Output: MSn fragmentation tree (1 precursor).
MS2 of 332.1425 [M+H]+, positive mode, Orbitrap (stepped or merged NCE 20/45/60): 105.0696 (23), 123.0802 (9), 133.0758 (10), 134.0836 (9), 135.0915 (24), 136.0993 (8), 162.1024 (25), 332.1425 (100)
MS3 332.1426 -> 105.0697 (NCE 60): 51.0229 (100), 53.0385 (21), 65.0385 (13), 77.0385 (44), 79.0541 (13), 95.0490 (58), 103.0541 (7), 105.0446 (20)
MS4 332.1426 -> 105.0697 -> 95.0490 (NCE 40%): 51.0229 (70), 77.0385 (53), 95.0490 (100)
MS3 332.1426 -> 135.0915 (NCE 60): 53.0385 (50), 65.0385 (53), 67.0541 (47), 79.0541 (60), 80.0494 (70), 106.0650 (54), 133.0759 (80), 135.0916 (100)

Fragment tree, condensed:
C17H22N3O2S+ -(C9H13N3O2S)-> C8H9+
C17H22N3O2S+ -(C9H11NO2S)-> C8H11N2+
Question: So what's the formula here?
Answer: C17H21N3O2S
Question: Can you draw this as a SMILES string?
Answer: Cc1ccc(C)c(S(=O)(=O)N2CCn3nc4c(c3C2)CCC4)c1
